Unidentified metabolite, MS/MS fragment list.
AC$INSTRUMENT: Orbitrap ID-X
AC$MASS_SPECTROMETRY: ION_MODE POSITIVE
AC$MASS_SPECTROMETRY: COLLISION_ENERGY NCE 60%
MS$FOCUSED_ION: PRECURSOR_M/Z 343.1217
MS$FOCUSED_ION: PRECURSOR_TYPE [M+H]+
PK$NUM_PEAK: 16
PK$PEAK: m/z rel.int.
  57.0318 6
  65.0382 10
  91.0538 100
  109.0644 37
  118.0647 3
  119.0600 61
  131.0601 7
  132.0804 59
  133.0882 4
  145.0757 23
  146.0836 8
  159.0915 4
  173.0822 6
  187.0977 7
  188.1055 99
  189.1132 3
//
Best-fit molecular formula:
C17H18N4O2S
Structure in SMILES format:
Cc1ccc(S(=O)(=O)n2nc(-c3ccc(C)c(C)c3)nc2N)cc1
Proposed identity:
3-(3,4-DIMETHYLPHENYL)-1-(4-METHYLBENZENESULFONYL)-1H-1,2,4-TRIAZOL-5-AMINE
